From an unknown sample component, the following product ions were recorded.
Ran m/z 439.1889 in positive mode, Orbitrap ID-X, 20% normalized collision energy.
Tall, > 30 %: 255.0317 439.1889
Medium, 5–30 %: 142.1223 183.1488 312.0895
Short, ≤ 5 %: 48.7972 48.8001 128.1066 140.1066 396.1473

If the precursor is [M+H]+, then M = 439.1889 - 1.0073 = 438.1816 Da.
Accurate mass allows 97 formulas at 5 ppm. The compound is C24H27ClN4O2 (-1.4 ppm, 13 rings plus double bonds).
Formulas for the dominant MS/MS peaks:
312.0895 C17H15ClN3O+, loss of C7H13NO
255.0317 C14H8ClN2O+, loss of C10H20N2O
183.1488 C10H19N2O+, loss of C14H9ClN2O
142.1223 C8H16NO+, loss of C16H12ClN3O
The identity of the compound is O=C(c1ccc2ncn(-c3ccc(Cl)cc3)c2c1)N1CCCN(CC2CCCO2)CC1, formula C24H27ClN4O2.
